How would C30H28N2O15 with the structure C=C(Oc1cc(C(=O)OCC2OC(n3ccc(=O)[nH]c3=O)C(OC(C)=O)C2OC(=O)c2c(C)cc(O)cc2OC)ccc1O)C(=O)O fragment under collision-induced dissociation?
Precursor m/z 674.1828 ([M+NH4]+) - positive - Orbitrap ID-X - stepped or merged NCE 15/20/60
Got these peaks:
**dominant (> 30 %)** 165.055 [C9H9O3+]
**intermediate (5–30 %)** 97.028, 189.019 [C10H5O4+], 545.131 [C26H25O13+]
**minor (≤ 5 %)** 122.036 [C7H6O2+], 137.023 [C7H5O3+], 139.039 [C7H7O3+], 150.031 [C8H6O3+], 161.023 [C9H5O3+], 207.030 [C10H7O5+]
